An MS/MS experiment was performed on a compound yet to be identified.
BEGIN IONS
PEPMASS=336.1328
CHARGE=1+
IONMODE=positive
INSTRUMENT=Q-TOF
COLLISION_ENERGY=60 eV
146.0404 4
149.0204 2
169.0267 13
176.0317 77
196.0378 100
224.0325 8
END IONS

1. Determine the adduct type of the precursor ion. [M+H]+
2. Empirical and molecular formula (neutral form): C17H16F3N3O
3. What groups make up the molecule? amide; secondary amine; benzene ring; pyridine; pyrrolidine; trifluoromethyl
4. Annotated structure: O=C(c1cnc2ccccc2c1C(F)(F)F)N1CCC2CNCC21
